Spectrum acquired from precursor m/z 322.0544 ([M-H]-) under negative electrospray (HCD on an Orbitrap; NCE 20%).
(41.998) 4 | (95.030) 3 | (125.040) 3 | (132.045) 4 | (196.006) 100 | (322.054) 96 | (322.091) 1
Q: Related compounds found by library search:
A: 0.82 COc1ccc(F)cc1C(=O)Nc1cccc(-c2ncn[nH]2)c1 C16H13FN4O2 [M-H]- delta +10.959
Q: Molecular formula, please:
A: C15H14FNO4S
Q: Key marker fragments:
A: 41.998 = cyanate
Q: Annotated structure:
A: O=C(NS(=O)(=O)c1ccc(C)cc1)OCc1ccccc1F
